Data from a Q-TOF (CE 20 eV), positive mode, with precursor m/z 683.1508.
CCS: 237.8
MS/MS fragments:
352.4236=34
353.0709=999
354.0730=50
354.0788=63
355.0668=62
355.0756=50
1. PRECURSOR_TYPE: [2M+Na]+
2. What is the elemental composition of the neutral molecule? C14H19ClN2O3S
